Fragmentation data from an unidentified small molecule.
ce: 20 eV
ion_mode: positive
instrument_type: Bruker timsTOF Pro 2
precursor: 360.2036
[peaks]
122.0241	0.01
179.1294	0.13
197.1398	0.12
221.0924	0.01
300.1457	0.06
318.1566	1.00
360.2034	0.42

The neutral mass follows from [M+H]+ as 360.2036 - 1.0073 = 359.1963 Da.
Searched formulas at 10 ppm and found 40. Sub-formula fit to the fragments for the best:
C18H25N5O3 +1.6 ppm, 100%
C13H26ClN9O +4.0 ppm, 100%
C12H26N9O2P +4.5 ppm, 100%
Although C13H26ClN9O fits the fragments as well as C18H25N5O3 does, the formula is C18H25N5O3 (+1.6 ppm, RDBE 9).
With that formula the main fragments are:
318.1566 C15H20N5O3+, loss of propene (C3H6)
300.1457 C15H18N5O2+, loss of C3H8O
197.1398 C9H17N4O+, loss of C9H9NO2
179.1294 C9H15N4+, loss of C9H11NO3
Parts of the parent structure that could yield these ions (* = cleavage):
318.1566 *Oc1ncccc1C(=O)N1CCCC(O)(Cc2nncn2C)C1
300.1457 *c1ncccc1C(=O)N1CCCC(O)(Cc2nncn2C)C1
197.1398 *N1CCCC(O)(Cc2nncn2C)C1
179.1294 *N1CCCC(*)(Cc2nncn2C)C1
Answer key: 3-[(4-methyl-4H-1,2,4-triazol-3-yl)methyl]-1-[2-(propan-2-yloxy)pyridine-3-carbonyl]piperidin-3-ol (C18H25N5O3); SMILES CC(C)Oc1ncccc1C(=O)N1CCCC(O)(Cc2nncn2C)C1
